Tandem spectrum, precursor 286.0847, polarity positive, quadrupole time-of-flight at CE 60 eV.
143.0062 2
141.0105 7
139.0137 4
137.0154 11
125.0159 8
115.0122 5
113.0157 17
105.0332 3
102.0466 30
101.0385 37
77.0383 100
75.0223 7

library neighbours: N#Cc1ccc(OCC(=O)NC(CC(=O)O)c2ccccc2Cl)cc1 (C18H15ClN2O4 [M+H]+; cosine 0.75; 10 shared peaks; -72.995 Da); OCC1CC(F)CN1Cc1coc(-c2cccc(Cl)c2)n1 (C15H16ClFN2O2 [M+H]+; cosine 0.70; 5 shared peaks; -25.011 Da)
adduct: [M+H]+
formula: C13H16ClNO4
rdbe: 6
smiles: CCOCC(=O)NC(CC(=O)O)c1ccccc1Cl
